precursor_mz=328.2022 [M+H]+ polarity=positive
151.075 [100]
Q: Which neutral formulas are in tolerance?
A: C11H27ClFN7O (-0.1 ppm), C19H25N3O2 (+0.8 ppm), C9H23F2N9O2 (+2.0 ppm), C14H26ClN7 (+3.4 ppm); 15 CHNOPSFCl formulas within 5 ppm
Q: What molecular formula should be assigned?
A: C19H25N3O2
Q: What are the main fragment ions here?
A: 151.075 C9H11O2+
Q: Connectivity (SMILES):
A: COc1ccc(CN2CCN(Cc3ccncc3)CC2)c(OC)c1
Q: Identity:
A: 1-(2,4-dimethoxybenzyl)-4-(pyridin-4-ylmethyl)piperazine
Q: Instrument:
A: Orbitrap ID-X
Q: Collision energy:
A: NCE 20
